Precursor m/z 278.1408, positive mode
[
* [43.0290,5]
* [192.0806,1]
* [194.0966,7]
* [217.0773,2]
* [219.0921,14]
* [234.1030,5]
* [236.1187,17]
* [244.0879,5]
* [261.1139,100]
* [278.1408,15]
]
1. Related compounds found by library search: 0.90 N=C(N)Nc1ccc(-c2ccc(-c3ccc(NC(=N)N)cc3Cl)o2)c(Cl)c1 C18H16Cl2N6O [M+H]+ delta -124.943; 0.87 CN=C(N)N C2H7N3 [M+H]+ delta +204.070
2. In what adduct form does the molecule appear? [M+H]+
3. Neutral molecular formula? C16H15N5
4. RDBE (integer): 12
5. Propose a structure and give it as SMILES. N=C(N)c1ccc(-c2cc3ccc(C(=N)N)cc3[nH]2)cc1
6. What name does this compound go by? dapi
7. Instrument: Orbitrap ID-X
8. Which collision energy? 45% (normalized)
